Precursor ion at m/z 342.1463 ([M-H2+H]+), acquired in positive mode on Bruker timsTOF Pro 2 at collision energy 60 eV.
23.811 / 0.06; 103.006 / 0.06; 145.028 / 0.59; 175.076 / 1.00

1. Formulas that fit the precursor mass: C11H27ClN5O3P (+2.0 ppm), C9H26N7O3PS (-2.5 ppm), C10H23ClFN7O3 (+3.4 ppm), C18H21N3O4 (+4.3 ppm); 50 CHNOPSFCl formulas within 10 ppm
2. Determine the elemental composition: C18H21N3O4
3. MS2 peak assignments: 175.076 C11H11O2+, 145.028 C9H5O2+, 103.006 C6HNO+
4. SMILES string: COc1ccc(C(=O)NC2COCC2Oc2cn[nH]c2)cc1C1CC1
5. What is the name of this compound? 3-cyclopropyl-4-methoxy-N-[(3S,4S)-4-(1H-pyrazol-4-yloxy)oxolan-3-yl]benzamide
